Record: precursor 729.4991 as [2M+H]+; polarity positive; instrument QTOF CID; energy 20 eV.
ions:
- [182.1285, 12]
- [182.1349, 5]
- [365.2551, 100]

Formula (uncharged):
C19H32N4O3
How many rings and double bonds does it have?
6
Enter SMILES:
N1(C(=O)NCC2CCOC2C(C)(C)C)CCN(Cc2cc(C)no2)CC1
